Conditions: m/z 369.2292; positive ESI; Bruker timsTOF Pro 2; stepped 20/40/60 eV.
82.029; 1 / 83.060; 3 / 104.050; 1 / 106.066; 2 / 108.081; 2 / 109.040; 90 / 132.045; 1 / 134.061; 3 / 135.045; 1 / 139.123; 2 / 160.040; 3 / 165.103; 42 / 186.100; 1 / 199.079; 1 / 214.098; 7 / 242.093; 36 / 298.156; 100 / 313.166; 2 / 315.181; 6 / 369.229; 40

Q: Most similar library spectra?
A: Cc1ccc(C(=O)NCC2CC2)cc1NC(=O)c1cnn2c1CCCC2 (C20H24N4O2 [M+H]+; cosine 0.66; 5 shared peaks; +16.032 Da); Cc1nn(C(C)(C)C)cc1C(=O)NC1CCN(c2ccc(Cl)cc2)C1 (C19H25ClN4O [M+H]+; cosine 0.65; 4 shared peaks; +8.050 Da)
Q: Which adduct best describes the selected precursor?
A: [M+H]+
Q: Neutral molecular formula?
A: C21H28N4O2
Q: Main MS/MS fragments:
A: 315.181 C17H23N4O2+, 298.156 C17H20N3O2+, 242.093 C13H12N3O2+, 214.098 C12H12N3O+, 165.103 C9H13N2O+, 134.061 C8H8NO+, 109.040 C5H5N2O+, 83.060 C4H7N2+
Q: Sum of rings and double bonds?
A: 10
Q: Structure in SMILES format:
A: CCC(C)n1ncc(C(=O)Nc2cc(C(=O)NCC3CC3)ccc2C)c1C
